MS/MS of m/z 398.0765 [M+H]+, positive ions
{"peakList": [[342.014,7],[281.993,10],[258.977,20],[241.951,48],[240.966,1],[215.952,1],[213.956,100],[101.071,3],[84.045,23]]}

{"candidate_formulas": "C9H13ClF5N7O3 (+0.9 ppm), C17H20ClN3O2S2 (+1.7 ppm), C15H16F5N3S2 (-3.4 ppm), C9H19Cl2F2N7O2S (+6.6 ppm); 200 CHNOPSFCl formulas within 10 ppm", "formula": "C17H20ClN3O2S2", "fragments": "241.951 C9H5ClNOS2+; 213.956 C8H5ClNS2+; 84.045 C4H6NO+", "smiles": "CC(C)(C)N1CC(NC(=O)Cc2csc(-c3ccc(Cl)s3)n2)CC1=O", "instrument": "Bruker timsTOF Pro 2", "collision_energy": "40 eV", "ccs": "200.1"}
